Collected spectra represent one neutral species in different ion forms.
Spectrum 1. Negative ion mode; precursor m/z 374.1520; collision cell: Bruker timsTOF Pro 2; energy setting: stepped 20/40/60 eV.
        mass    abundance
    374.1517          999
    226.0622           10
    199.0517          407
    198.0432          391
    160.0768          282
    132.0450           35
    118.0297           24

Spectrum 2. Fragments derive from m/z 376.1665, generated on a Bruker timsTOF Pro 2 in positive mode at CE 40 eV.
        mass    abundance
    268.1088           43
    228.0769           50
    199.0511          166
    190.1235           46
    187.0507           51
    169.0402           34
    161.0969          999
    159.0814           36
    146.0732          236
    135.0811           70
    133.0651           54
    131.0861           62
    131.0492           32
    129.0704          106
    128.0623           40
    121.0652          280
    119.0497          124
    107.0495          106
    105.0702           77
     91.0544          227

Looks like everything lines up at 375.1593 from 374.1520 as [M-H]-, 375.1592 from 376.1665 as [M+H]+ neutral.
FORMULA: C22H21N3O3
FRAGMENTS: from the [M-H]- precursor, 199.0517 C11H7N2O2-; 198.0432 C11H6N2O2-; 160.0768 C10H10NO-; 132.0450 C8H6NO-
SMILES: COc1ccc(C2CCCN2Cc2nc3c(oc4ccccc43)c(=O)[nH]2)cc1
